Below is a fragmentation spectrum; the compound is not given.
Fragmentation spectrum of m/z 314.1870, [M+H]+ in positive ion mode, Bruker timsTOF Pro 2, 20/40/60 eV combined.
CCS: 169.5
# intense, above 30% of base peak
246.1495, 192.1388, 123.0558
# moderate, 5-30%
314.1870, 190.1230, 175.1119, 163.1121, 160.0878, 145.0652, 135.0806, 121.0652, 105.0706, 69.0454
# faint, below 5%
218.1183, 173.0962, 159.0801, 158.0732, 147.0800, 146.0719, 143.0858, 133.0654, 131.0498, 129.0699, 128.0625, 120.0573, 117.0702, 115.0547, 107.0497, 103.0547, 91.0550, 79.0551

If [M+H]+ is correct, the neutral compound is 314.1870 - 1.0073 = 313.1797 Da.
Formula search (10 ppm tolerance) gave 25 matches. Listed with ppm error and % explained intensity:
C15H24FN3O3 -1.4 ppm, 68%
C18H23N3O2 +2.2 ppm, 100%
C13H24ClN7 +5.0 ppm, 90%
C11H20FN9O +7.1 ppm, 76%
C15H27N3O2S -8.5 ppm, 66%
Fragment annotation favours C18H23N3O2, with a +2.2 ppm error and RDBE of 9.
Given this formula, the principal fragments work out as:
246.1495 C15H20NO2+, loss of C3H4N2
192.1388 C12H18NO+, loss of C6H6N2O
175.1119 C12H15O+, loss of C6H9N3O
163.1121 C11H15O+, loss of C7H9N3O
123.0558 C6H7N2O+, loss of C12H17NO
Cleavage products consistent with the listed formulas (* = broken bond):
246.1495 *CCC(=O)N1CCc2ccc(OC)cc2C(C)C1
192.1388 *N1CCc2ccc(OC)cc2C(C)C1
175.1119 *CCc1ccc(OC)cc1C(C)C*
123.0558 *C(=O)CCn1cccn1
Verdict: COc1ccc2c(c1)C(C)CN(C(=O)CCn1cccn1)CC2 (formula C18H23N3O2).
